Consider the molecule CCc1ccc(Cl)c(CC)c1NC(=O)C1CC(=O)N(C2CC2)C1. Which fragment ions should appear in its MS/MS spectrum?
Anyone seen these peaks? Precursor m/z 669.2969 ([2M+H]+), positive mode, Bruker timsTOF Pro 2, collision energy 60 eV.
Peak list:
Ion m/z	INTENSITY	label
306.126	85	C17H21ClNO2+
278.134	8
266.095	100	C14H17ClNO2+
238.065	9
184.092	7
182.074	9	C10H13ClN+
153.080	7
152.070	6	C8H10NO2+
124.076	33	C7H10NO+
95.050	6	C6H7O+
70.066	59	C4H8N+
Ion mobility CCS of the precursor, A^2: 245.6
